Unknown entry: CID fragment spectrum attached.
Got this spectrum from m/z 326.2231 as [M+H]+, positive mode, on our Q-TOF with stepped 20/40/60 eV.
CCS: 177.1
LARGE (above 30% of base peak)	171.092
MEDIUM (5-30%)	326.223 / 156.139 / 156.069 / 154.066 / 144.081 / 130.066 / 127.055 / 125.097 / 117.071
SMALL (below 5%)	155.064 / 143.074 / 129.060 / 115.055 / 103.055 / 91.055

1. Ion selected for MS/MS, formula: C20H28N3O+
2. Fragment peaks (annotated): 171.092 C11H11N2+; 156.139 C9H18NO+; 154.066 C11H8N+
3. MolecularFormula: C20H27N3O
4. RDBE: 9
5. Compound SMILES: Cc1cccc(-c2[nH]ncc2CN(C)C2C3CCOC3C2(C)C)c1
6. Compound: N,7,7-trimethyl-N-{[5-(3-methylphenyl)-1H-pyrazol-4-yl]methyl}-2-oxabicyclo[3.2.0]heptan-6-amine
